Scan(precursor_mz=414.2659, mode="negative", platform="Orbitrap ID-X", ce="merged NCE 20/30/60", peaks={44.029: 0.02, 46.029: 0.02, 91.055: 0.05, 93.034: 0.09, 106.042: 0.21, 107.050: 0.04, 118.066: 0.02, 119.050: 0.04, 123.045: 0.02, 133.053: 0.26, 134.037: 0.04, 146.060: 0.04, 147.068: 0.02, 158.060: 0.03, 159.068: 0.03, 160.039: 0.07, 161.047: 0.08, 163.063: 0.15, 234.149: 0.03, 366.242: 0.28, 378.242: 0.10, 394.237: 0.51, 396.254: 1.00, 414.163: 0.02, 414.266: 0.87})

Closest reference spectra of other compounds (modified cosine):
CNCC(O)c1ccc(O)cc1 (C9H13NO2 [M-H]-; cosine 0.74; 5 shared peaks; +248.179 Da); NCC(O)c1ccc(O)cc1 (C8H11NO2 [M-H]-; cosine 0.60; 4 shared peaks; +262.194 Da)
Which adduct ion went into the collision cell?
[M-H]-
Candidate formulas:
C15H38FN7O3S (-2.2 ppm), C25H37NO4 (+2.2 ppm), C19H39F2NO6 (-3.3 ppm), C20H38ClN5O2 (+4.3 ppm); 17 CHNOPSFCl formulas within 5 ppm
Chemical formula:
C25H37NO4
Ontology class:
Benzyl alcohols
Which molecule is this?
salmeterol
Annotated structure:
OCc1cc(C(O)CNCCCCCCOCCCCc2ccccc2)ccc1O
